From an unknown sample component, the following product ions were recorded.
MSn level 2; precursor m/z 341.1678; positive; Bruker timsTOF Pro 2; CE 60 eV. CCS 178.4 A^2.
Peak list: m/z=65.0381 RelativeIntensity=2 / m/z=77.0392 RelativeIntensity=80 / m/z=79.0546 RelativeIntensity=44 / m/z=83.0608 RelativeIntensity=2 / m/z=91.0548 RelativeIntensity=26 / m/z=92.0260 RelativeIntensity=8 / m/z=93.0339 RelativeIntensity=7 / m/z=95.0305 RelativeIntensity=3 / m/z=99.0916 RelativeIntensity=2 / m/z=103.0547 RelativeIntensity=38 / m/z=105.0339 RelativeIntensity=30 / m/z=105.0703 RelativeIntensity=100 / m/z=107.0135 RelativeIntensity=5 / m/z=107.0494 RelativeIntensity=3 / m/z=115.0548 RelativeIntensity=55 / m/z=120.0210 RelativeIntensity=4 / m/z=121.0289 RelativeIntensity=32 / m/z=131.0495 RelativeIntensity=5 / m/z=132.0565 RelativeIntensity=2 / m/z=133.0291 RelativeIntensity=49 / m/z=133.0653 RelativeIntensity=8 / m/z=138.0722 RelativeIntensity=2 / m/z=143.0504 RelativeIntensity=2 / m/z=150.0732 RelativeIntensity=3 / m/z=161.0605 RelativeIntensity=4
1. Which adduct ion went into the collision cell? [M+H]+
2. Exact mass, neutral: 340.1598
3. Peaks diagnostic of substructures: 105.0339 = benzoyl
4. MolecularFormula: C17H22F2N2O3
5. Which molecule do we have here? 2,2-difluoro-3-{4-[2-(prop-2-en-1-yloxy)benzoyl]piperazin-1-yl}propan-1-ol
6. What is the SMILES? C=CCOc1ccccc1C(=O)N1CCN(CC(F)(F)CO)CC1
